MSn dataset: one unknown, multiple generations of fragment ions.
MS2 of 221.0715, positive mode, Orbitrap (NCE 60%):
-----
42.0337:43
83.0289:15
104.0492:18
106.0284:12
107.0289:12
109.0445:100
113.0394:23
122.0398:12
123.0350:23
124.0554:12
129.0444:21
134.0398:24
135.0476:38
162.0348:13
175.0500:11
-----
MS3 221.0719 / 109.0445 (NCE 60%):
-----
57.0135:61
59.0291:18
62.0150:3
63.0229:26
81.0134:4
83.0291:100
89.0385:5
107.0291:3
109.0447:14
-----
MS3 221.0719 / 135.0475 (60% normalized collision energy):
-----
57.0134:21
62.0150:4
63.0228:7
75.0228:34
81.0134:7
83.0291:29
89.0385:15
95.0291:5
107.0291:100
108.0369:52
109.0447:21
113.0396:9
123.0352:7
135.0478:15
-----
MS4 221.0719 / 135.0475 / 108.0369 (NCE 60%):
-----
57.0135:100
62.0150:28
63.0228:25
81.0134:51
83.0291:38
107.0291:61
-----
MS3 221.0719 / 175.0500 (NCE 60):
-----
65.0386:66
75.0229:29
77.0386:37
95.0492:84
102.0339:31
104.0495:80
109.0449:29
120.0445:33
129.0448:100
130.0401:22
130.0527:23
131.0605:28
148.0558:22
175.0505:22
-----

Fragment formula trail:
C11H10FN2O2+, minus C2H3F gives C9H7N2O2+
Which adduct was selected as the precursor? [M+H]+
Identify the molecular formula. C11H9FN2O2
Q: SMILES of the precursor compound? Cc1nn(-c2ccc(F)cc2)cc1C(=O)O
